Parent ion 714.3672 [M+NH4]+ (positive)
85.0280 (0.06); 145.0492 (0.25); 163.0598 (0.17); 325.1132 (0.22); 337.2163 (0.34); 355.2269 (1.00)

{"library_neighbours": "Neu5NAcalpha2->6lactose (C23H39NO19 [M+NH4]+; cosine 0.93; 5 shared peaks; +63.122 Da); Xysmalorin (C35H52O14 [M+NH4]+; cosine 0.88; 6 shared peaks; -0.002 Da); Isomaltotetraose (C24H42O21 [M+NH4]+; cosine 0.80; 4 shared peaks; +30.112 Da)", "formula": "C35H52O14", "class": "Lipids and lipid-like molecules > Steroids and steroid derivatives > Steroidal glycosides", "smiles": "OC12CCC(=C3COC(=O)C3)C1(C)CCC1C2CC=C2CC(OC3OC(CO)C(O)C(OC4OC(CO)C(O)C(O)C4O)C3O)CCC21C", "instrument": "Orbitrap ID-X", "collision_energy": "NCE 15%"}
